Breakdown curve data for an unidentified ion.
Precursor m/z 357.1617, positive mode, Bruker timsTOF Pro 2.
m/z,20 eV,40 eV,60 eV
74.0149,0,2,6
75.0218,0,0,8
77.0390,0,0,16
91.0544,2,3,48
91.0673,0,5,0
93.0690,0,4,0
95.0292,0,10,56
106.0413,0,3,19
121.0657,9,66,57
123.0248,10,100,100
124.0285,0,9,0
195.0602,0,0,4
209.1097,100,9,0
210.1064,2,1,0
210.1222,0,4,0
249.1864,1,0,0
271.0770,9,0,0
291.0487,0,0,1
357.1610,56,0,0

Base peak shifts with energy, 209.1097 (C11H14FN2O+) first, then 123.0248 (C7H4FO+) at the top of the ramp.
Q: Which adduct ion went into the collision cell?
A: [M+H]+
Q: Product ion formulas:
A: 209.1097 C11H14FN2O+, 123.0248 C7H4FO+, 106.0413 C7H6O+, 95.0292 C6H4F+, 91.0544 C7H7+, 77.0390 C6H5+
Q: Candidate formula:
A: C20H21FN2O3
Q: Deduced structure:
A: COc1cccc(CC(=O)N2CCN(C(=O)c3cccc(F)c3)CC2)c1
